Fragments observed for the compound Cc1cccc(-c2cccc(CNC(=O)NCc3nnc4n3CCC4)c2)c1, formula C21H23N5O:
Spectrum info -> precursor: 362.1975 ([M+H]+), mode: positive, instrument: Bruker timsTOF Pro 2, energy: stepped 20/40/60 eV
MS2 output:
110.0721 246 C5H8N3+
122.0722 900 C6H8N3+
139.0988 815 C6H11N4+
165.0774 892 C7H9N4O+
181.1022 167 C14H13+
362.1989 999 C21H24N5O+
